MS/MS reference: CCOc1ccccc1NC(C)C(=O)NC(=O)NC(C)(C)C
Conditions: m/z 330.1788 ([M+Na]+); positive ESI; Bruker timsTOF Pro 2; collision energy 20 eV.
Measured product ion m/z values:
Peak m/z  Rel. Int.
186.089  19
231.112  12
257.090  100
330.180  32
CCS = 188.2
